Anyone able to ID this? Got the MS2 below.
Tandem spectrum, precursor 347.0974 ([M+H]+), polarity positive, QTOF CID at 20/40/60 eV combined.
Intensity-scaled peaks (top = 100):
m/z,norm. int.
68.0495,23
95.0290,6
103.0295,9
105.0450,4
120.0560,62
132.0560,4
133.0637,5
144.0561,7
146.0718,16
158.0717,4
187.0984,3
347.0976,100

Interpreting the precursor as [M+H]+ gives M = 347.0974 - 1.0073, i.e. 346.0901 Da.
Elemental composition C16H15FN4O2S (+0.4 ppm, RDBE 11), picked from 98 formulas within 10 ppm.
Candidate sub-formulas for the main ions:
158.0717 C9H8N3+, loss of C7H8FNO2S
146.0718 C8H8N3+, loss of C8H8FNO2S
144.0561 C8H6N3+, loss of C8H10FNO2S
132.0560 C7H6N3+, loss of C9H10FNO2S
120.0560 C6H6N3+, loss of C10H10FNO2S
105.0450 C6H5N2+, loss of C10H11FN2O2S
103.0295 C6H3N2+, loss of C10H13FN2O2S
95.0290 C6H4F+, loss of C10H12N4O2S
68.0495 C4H6N+, loss of C12H10FN3O2S
So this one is 2-[4-(4-fluorobenzenesulfonyl)piperazin-1-yl]pyridine-4-carbonitrile, C16H15FN4O2S, with SMILES N#Cc1ccnc(N2CCN(S(=O)(=O)c3ccc(F)cc3)CC2)c1.
